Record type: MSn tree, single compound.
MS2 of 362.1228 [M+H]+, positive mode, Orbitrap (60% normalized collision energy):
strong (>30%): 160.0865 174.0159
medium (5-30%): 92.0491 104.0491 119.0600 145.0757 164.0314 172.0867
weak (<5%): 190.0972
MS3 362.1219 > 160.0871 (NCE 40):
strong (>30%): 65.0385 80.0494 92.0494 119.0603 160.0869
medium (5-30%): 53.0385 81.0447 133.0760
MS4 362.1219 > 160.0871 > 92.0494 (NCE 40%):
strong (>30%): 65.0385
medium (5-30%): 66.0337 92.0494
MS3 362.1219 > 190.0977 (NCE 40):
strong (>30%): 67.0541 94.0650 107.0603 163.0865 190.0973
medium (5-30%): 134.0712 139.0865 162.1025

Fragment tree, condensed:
C17H15F3N5O+ -(C8H5F3N2O)-> C9H10N3+
{"formula": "C17H14F3N5O", "smiles": "FC(F)(F)c1ccc(C(=O)N2CCc3c(cnc4cc(C)nn34)C2)cn1"}
